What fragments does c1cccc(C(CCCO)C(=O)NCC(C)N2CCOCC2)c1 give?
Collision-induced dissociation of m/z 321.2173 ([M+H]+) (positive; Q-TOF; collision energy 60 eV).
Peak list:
major (30-100%): m/z 91.0549 131.0864
moderate (5-30%): m/z 103.0547 115.0550 116.0630 129.0708
minor (0-5%): m/z 90.0469 105.0708 118.0422 128.0625 128.1074
Collision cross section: 176.8
